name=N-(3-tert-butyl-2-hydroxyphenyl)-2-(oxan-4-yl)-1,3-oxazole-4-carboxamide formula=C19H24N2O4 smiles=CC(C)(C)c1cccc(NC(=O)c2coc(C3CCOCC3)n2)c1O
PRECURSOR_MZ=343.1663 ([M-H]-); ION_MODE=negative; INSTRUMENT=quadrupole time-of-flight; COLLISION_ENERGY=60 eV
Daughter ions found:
over 30%: 164.1067 / 174.0916 / 190.0862. 5 to 30%: 148.0776 / 158.0609 / 163.0987 / 175.0626 / 214.0878.
CCS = 269.7
